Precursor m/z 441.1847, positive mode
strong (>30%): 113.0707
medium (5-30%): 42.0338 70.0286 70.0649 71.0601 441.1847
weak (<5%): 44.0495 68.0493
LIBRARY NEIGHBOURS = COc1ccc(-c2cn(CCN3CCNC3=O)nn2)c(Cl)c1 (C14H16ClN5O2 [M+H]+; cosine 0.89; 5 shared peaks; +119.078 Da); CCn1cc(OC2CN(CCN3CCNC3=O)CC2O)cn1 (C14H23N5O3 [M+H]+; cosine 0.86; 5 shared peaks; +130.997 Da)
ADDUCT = [M+H]+
CANDIDATE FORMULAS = C16H27ClF6N4O (-0.8 ppm), C14H32ClF3N6S2 (+0.9 ppm), C24H26ClFN4O (-1.1 ppm), C15H28N4O11 (+4.5 ppm); 103 CHNOPSFCl formulas within 5 ppm
FORMULA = C24H26ClFN4O
CLASS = Substituted pyrroles
GROUPS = tertiary amine, urea, benzene ring, indole, piperidine, aryl fluoride, aryl chloride
SMILES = Clc1ccc2c(c1)c(C1CCN(CCN3CCNC3=O)CC1)cn2-c1ccc(F)cc1
NAME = Sertindole
INSTRUMENT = Orbitrap ID-X, MSn scans merged into one pseudo-MS2
COLLISION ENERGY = NCE 20/40/45/60 merged
